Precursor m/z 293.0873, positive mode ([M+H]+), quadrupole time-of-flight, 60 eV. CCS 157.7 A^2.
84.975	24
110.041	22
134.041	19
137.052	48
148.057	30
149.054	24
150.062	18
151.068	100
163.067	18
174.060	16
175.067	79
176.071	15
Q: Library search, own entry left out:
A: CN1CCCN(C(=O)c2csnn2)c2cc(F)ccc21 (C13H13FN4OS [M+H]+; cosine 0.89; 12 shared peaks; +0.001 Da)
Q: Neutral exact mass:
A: 292.0794
Q: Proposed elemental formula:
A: C13H13FN4OS
Q: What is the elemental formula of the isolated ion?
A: C13H14FN4OS+
Q: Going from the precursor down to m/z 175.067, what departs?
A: C3H6N2OS
Q: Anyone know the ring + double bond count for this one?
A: 9
Q: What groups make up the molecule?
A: amide; aniline nitrogen; benzene ring; aryl fluoride
Q: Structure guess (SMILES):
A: CN1CCCN(C(=O)c2csnn2)c2ccc(F)cc21
